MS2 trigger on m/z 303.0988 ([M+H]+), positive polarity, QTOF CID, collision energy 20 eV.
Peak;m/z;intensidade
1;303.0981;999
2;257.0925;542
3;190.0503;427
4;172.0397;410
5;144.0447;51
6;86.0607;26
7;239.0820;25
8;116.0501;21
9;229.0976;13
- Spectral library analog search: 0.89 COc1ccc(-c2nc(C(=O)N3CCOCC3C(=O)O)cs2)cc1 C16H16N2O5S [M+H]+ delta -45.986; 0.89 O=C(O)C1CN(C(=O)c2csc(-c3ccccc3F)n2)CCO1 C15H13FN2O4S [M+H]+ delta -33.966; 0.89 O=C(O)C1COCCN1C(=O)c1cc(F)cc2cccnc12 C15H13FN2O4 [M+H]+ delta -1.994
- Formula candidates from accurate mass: C9H20Cl2N4O3 (+0.9 ppm), C10H17F3N2O3S (+1.1 ppm), C15H14N2O5 (+4.1 ppm), C8H17ClF2N6S (+7.7 ppm), C10H12F2N6O3 (-7.8 ppm); 53 CHNOPSFCl formulas within 10 ppm
- From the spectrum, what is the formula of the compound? C15H14N2O5
- What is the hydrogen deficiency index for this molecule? 10
- What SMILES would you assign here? O=C(NC1CCOC1C(=O)O)c1cc(O)nc2ccccc12
